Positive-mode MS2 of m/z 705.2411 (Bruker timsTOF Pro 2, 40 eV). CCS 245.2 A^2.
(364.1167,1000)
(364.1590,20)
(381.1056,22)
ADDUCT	[2M+Na]+
NEUTRAL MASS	341.1263
FORMULA	C19H19NO5
FRAGMENTS	364.1167 C19H19NNaO5+
